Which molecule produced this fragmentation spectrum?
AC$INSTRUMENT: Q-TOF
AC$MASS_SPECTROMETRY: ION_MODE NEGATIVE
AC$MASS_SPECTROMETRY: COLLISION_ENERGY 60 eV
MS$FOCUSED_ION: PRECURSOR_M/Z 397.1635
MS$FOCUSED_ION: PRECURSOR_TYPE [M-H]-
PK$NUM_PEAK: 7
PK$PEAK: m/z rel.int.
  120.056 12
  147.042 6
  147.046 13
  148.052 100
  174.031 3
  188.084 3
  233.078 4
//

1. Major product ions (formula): 174.031 C8H4N3O2-; 148.052 C7H6N3O-; 120.056 C6H6N3-
2. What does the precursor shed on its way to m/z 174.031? C11H17N3O2
3. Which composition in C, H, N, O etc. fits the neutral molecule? C19H22N6O4
4. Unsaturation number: 12
5. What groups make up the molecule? amide, aniline nitrogen, benzene ring, morpholine, imidazole, pyrimidine
6. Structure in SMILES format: Cc1nc(N2CCOCC2)[nH]c(=O)c1CCC(=O)Nc1ccc2[nH]c(=O)[nH]c2c1
